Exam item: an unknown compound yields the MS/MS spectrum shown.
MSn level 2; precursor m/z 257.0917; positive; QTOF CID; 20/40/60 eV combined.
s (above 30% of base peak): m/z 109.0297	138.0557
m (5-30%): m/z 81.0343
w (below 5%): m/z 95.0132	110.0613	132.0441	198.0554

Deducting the [M+H]+ adduct from the precursor gives 257.0917 - 1.0073 = 256.0844 Da.
Searched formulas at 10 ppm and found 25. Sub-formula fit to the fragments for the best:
C14H12N2O3 -1.4 ppm, 100%
C9H13ClN6O +1.9 ppm, 100%
C8H13N6O2P +2.6 ppm, 100%
C7H12N8OS -4.1 ppm, 100%
C7H9FN8O2 +4.6 ppm, 100%
Equal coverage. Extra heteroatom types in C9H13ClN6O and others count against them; C14H12N2O3 stands (-1.4 ppm, RDBE 10).
Given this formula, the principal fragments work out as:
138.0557 C7H8NO2+, loss of C7H5NO
109.0297 C6H5O2+, loss of C8H8N2O
81.0343 C5H5O+, loss of C9H8N2O2
Substructures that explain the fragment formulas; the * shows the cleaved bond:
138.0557 *Cc1ccoc1C(=O)NC
109.0297 *Cc1ccoc1C(*)=O
81.0343 *Cc1ccoc1*
Solution: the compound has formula C14H12N2O3 and SMILES C(=O)(NC)c1occc1COc1cccc(C#N)c1.
